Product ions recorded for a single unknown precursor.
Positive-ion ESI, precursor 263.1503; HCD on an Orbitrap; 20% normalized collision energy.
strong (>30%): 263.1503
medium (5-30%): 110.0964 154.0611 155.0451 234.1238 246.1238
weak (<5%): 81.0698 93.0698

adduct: [M+H]+
formula: C13H18N4O2
smiles: Cn1cc(C(=O)NC2CCNC23CCC3)ncc1=O
